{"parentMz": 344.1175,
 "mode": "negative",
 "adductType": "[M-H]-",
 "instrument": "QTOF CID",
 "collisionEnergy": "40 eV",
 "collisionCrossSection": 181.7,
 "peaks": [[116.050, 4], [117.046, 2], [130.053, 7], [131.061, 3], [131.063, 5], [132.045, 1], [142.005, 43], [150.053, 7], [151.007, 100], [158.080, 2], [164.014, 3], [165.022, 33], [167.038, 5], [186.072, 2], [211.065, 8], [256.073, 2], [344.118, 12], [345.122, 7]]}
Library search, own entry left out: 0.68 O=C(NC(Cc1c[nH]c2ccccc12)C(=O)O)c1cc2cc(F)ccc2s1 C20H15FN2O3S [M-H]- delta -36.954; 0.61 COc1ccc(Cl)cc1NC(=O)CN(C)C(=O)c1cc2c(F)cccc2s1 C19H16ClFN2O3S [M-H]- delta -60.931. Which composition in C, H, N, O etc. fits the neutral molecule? C18H20ClN3O2. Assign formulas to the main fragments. 211.065 C10H12ClN2O-, 167.038 C8H8ClN2-, 165.022 C8H6ClN2-, 151.007 C7H4ClN2-, 130.053 C8H6N2-. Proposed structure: O=C(CCc1cccnc1)Nc1cccc(Cl)c1N1CCOCC1.
